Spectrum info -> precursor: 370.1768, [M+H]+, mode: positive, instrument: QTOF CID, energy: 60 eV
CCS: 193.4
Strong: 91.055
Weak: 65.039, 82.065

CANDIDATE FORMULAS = C20H23N3O4 (+1.8 ppm), C8H23F4N9OS (+3.5 ppm), C10H21F6N7O (-4.5 ppm), C14H32N3O2PS2 (+5.9 ppm); 66 CHNOPSFCl formulas within 10 ppm
FORMULA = C20H23N3O4
FRAGMENTS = 91.055 C7H7+; 65.039 C5H5+
RDBE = 11
SMILES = O=C(COc1ccc([N+](=O)[O-])cc1)NC1CCCN(Cc2ccccc2)C1
NAME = N-(1-benzylpiperidin-3-yl)-2-(4-nitrophenoxy)acetamide
